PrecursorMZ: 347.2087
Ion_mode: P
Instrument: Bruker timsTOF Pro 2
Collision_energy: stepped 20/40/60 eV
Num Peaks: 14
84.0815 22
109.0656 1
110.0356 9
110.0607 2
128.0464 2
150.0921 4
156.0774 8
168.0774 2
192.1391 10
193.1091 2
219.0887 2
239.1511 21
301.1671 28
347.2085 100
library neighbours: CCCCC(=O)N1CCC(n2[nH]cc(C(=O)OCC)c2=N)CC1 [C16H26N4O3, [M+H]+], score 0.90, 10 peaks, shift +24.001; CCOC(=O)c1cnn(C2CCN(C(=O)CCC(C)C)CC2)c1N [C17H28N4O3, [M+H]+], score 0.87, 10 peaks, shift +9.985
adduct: [M+H]+
candidate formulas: C10H28ClFN8O2 (+1.9 ppm), C18H26N4O3 (+2.7 ppm), C17H30O7 (+6.6 ppm), C15H30N4O3S (-7.0 ppm), C15H28ClFN6 (-9.8 ppm); 27 CHNOPSFCl formulas within 10 ppm
formula: C18H26N4O3
precursor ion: C18H27N4O3+
fragments: 301.1671 C16H21N4O2+; 239.1511 C11H19N4O2+; 192.1391 C12H18NO+; 110.0356 C4H4N3O+; 84.0815 C5H10N+
groups: ester, amide, piperidine, pyrazole
smiles: CCOC(=O)c1c[nH]n(C2CCN(C(=O)CC3C=CCC3)CC2)c1=N
